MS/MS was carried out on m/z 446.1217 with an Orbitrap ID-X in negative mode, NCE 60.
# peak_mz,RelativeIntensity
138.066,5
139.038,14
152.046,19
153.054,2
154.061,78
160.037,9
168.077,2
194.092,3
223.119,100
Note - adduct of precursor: [M+Cl]-. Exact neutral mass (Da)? 411.1518. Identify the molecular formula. C18H20F3N5O3. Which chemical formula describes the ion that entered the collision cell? C18H20ClF3N5O3-. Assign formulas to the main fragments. 223.119 C10H15N4O2-. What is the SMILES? FC(F)(F)c1cccc(NC(=O)N2CCN(c3cc(OC)nc(OC)n3)CC2)c1.
